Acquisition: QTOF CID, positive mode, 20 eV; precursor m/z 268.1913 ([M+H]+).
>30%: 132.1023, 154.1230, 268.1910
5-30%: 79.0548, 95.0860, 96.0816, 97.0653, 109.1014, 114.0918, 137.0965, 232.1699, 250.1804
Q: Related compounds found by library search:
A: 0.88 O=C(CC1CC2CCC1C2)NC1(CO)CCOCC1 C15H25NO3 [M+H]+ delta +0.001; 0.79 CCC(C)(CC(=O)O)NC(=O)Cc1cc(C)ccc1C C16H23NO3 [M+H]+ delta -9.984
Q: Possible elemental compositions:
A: C15H25NO3 (+2.2 ppm), C13H27F2NS (+3.0 ppm), C10H26ClN5O (+5.4 ppm), C9H26N5O2P (+6.0 ppm), C8H22FN7O2 (+7.9 ppm); 8 CHNOPSFCl formulas within 10 ppm
Q: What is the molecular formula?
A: C15H25NO3
Q: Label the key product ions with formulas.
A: 250.1804 C15H24NO2+, 154.1230 C9H16NO+, 137.0965 C9H13O+, 132.1023 C6H14NO2+, 114.0918 C6H12NO+, 109.1014 C8H13+, 97.0653 C6H9O+, 96.0816 C6H10N+
Q: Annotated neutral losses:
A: H2O (water) to 250.1804
Q: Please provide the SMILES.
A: O=C(CC1CC2CCC1C2)NC1CC(CO)(CO)C1
